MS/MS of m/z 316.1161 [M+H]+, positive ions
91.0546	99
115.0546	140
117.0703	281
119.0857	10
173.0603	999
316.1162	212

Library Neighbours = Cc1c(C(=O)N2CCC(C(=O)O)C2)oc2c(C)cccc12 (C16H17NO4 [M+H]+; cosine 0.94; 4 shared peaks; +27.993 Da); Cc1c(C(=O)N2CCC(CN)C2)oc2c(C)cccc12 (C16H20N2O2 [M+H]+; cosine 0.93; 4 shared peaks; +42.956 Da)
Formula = C15H16F3NO3
Fragments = 173.0603 C11H9O2+; 117.0703 C9H9+; 115.0546 C9H7+
Smiles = Cc1cc2cc(C(=O)NCCC(O)C(F)(F)F)oc2cc1C
Instrument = Bruker timsTOF Pro 2
Collision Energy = 20/40/60 eV combined
Ccs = 171.2
